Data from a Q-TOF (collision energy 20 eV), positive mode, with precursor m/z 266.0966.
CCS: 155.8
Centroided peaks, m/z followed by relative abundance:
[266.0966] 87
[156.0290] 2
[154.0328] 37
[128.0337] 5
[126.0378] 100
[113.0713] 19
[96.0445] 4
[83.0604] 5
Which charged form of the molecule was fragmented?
[M+H]+
Formula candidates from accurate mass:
C9H16FN3O3S (-1.2 ppm), C7H10F3N7O (-2.1 ppm), C12H15N3O2S (+3.1 ppm), C10H20NO3PS (-3.1 ppm); 24 CHNOPSFCl formulas within 10 ppm
Give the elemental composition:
C12H15N3O2S
Predicted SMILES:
CCc1nc(Cc2nc(C3CCOC3)no2)cs1
